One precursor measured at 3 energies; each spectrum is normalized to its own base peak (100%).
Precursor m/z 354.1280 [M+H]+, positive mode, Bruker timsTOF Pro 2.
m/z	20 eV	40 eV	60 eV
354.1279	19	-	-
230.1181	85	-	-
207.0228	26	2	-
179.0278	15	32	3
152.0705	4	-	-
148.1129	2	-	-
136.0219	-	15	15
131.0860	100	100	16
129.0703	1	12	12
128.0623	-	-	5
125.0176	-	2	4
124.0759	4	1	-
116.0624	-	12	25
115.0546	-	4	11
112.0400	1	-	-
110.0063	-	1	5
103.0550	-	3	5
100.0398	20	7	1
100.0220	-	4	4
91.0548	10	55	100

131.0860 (C10H11+) dominates at low energy and 91.0548 (C7H7+) at high energy.
Fragments	179.0278 C8H7N2OS+, 131.0860 C10H11+, 129.0703 C10H9+, 116.0624 C9H8+, 115.0546 C9H7+, 91.0548 C7H7+
Formula	C19H19N3O2S
Name	1-(2-benzylazetidin-1-yl)-3-[3-(thiophen-2-yl)-1,2,4-oxadiazol-5-yl]propan-1-one
Smiles	O=C(CCc1nc(-c2cccs2)no1)N1CCC1Cc1ccccc1
